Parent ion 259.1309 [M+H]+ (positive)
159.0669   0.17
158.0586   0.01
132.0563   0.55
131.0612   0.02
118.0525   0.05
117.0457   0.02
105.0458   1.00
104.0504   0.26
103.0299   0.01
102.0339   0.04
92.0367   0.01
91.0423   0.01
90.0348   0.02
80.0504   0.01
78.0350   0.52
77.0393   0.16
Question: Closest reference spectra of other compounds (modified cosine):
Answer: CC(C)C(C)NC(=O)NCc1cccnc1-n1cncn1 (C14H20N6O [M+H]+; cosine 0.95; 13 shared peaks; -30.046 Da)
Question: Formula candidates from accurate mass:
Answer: C12H14N6O (+2.8 ppm), C10H19N4O2P (-3.6 ppm), C11H18N2O5 (+7.9 ppm); 17 CHNOPSFCl formulas within 10 ppm
Question: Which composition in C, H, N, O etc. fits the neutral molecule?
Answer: C12H14N6O
Question: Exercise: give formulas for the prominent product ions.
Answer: 159.0669 C8H7N4+, 132.0563 C7H6N3+, 118.0525 C7H6N2+, 105.0458 C6H5N2+, 78.0350 C5H4N+, 77.0393 C6H5+
Question: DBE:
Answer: 9
Question: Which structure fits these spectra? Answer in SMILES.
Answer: O=C(NCc1cccnc1-n1cncn1)NC1CC1
Question: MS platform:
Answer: Bruker timsTOF Pro 2
Question: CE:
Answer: 60 eV
Question: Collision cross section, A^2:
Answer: 154.9
